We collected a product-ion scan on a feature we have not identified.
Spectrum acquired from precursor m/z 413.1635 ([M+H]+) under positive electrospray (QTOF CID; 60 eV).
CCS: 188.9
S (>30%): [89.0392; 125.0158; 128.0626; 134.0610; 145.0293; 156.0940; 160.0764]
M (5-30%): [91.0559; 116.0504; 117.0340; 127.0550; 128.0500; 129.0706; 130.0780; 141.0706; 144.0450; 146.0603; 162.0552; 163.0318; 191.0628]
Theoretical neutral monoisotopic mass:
412.1554
Formula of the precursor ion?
C23H26ClN2O3+
Major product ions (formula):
160.0764 C10H10NO+, 134.0610 C8H8NO+, 125.0158 C7H6Cl+
What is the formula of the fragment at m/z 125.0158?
C7H6Cl+
Loss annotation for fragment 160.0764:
C13H16ClNO2
Any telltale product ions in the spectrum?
125.0158 = chlorobenzyl
Elemental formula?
C23H25ClN2O3
How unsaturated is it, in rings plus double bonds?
12
Groups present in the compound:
amide, lactam, benzene ring, aryl chloride
Deduced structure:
CN1CC(C(=O)NCC2(c3cccc(Cl)c3)CCOCC2)c2ccccc2C1=O
